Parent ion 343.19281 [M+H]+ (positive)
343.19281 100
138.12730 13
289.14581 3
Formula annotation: C19H23FN4O
Annotate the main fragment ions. 289.14581 C15H18FN4O+; 138.12730 C9H16N+
Structure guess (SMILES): O=C(NC1CCN(CC2CC2)CC1)c1ccn(-c2ccc(F)cc2)n1
Which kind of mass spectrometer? Orbitrap ID-X
Collision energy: NCE 20
